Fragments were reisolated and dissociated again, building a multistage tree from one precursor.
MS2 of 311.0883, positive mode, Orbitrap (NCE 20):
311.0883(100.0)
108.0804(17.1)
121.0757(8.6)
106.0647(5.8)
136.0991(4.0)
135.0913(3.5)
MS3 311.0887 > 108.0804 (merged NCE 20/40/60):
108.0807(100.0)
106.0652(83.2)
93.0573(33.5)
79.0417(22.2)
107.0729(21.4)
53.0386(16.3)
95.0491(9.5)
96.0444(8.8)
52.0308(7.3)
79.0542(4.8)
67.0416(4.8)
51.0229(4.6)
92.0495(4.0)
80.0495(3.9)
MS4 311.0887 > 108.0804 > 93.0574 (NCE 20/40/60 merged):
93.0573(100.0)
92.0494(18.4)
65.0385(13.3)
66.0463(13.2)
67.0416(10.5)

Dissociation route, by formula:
C14H19N2O2S2+ -(C7H9NO2S2)-> C7H10N+ -(CH3)-> C6H7N+
{"adduct": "[M+H]+", "formula": "C14H18N2O2S2", "smiles": "Cc1cc(S(=O)(=O)N(C)C(C)c2cccnc2)sc1C"}
